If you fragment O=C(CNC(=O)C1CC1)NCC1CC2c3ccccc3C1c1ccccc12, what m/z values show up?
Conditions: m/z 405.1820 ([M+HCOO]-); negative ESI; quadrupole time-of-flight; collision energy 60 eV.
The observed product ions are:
84.0461 : 22
96.0464 : 6
98.0610 : 13
113.0728 : 8
123.0586 : 4
124.0407 : 100
179.0871 : 25
181.0981 : 87
317.1285 : 3
Ion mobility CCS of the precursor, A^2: 200.7
